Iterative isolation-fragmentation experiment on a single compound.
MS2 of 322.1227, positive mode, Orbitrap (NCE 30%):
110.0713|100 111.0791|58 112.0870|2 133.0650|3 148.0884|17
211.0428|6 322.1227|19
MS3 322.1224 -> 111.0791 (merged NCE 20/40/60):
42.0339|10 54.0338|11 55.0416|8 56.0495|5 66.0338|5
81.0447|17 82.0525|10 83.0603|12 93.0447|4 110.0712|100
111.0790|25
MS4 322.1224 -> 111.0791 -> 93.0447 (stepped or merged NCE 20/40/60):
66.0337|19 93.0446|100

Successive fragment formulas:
C15H20N3O3S+ -(C10H11O3S)-> C5H9N3+ -(H4N)-> C5H5N2+
Question: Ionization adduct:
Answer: [M+H]+
Question: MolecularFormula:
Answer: C15H19N3O3S
Question: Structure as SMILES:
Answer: CN(c1ccn(C)n1)S(=O)(=O)c1ccc2c(c1)CC(C)(C)O2
